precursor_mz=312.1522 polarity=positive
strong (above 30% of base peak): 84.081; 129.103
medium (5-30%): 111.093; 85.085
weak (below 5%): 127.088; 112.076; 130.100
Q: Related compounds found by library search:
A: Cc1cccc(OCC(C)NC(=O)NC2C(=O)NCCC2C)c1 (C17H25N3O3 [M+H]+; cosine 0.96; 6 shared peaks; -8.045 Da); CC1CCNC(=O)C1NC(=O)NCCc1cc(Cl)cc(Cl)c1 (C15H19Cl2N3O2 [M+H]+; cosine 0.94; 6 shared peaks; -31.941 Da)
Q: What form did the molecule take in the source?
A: [M+H]+
Q: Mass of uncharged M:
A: 311.1445
Q: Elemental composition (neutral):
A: C15H19F2N3O2
Q: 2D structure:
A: CC1CCNC(=O)C1NC(=O)NCCc1cc(F)ccc1F
Q: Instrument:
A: Bruker timsTOF Pro 2
Q: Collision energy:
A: 40 eV
Q: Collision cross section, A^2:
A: 251.9
